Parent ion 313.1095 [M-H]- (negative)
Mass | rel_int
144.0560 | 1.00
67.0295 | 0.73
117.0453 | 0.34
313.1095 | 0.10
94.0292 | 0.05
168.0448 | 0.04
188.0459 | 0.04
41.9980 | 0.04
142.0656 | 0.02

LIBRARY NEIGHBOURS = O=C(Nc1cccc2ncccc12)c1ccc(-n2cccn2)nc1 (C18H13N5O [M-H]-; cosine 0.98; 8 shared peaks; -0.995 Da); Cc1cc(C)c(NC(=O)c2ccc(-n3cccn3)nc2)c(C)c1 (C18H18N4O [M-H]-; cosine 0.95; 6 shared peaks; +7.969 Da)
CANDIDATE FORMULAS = C19H14N4O (0.0 ppm), C11H16ClFN8 (-0.9 ppm), C13H19ClF4N2 (-1.6 ppm), C9H20F2N6S2 (+2.8 ppm), C10H23ClN4O3S (-3.7 ppm); 25 CHNOPSFCl formulas within 5 ppm
FORMULA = C19H14N4O
FRAGMENTS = 168.0448 C11H6NO-, 144.0560 C8H6N3-, 67.0295 C3H3N2-
SMILES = O=C(Nc1ccc2ccccc2c1)c1ccc(-n2cccn2)nc1
INSTRUMENT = Orbitrap ID-X
COLLISION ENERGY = NCE 45%
